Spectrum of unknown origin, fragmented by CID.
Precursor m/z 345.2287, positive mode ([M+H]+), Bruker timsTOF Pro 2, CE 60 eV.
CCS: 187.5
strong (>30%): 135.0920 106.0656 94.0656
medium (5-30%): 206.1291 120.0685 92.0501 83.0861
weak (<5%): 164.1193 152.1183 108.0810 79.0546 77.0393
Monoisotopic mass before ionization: 344.2212. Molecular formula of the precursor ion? C19H29N4O2+. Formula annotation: C19H28N4O2. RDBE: 8. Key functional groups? amide; aniline nitrogen; pyridine. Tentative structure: CN(C)c1cccc(CNC(=O)C2CN(C(=O)C3CCCCC3)C2)n1. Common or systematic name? 1-cyclohexanecarbonyl-N-{[6-(dimethylamino)pyridin-2-yl]methyl}azetidine-3-carboxamide.
